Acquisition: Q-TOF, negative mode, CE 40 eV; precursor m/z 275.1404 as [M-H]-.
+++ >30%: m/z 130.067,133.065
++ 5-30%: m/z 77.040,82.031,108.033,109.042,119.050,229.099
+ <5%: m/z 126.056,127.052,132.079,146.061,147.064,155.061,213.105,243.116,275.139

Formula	C15H20N2O3
Fragments	229.099 C13H13N2O2-, 133.065 C9H9O-, 130.067 C9H8N-, 108.033 C5H4N2O-, 82.031 C4H4NO-
Rdbe	7
Smiles	COCC(C)(NC(=O)C1CCC(=O)N1)c1ccccc1
